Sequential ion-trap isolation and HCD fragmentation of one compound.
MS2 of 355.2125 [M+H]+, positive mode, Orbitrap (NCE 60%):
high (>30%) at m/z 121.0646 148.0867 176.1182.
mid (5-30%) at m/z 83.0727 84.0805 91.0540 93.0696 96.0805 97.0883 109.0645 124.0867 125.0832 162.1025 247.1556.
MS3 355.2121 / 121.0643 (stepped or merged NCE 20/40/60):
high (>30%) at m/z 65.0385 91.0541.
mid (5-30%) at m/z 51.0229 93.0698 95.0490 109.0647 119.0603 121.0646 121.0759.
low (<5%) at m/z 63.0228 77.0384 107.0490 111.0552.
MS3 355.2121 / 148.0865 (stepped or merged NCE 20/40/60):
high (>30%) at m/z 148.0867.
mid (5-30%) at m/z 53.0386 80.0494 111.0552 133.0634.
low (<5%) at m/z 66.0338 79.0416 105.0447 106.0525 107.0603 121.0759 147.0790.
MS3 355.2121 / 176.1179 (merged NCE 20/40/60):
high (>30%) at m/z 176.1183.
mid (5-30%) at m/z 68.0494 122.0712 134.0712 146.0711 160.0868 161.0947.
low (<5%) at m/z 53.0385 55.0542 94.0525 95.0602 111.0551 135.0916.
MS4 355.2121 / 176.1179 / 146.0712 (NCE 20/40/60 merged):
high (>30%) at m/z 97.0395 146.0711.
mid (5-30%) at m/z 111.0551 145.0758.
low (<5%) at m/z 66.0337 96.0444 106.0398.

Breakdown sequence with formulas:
C20H27N4O2+, minus C12H18N4O gives C8H9O+
C20H27N4O2+, minus C12H17NO2 gives C8H10N3+
C20H27N4O2+, minus C10H13NO2 gives C10H14N3+, minus C2H6 gives C8H8N3+
Formula: C20H26N4O2
Structure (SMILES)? Cc1cnc(N(C)C2CCCN(C(=O)COc3ccccc3C)C2)nc1
